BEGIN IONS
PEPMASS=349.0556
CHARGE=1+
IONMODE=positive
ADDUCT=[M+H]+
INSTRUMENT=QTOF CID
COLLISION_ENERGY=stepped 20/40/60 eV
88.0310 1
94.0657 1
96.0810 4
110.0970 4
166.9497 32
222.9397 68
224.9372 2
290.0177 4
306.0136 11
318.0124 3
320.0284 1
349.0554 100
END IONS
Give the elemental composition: C16H17BrN2O2. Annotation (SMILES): c1(C(=O)N2CCC3(CN(C)C3)C2)cc2cccc(Br)c2o1.
